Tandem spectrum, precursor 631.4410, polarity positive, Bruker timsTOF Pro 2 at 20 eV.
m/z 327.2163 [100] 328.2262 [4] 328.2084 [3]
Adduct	[2M+Na]+
Formula	C17H28N4O
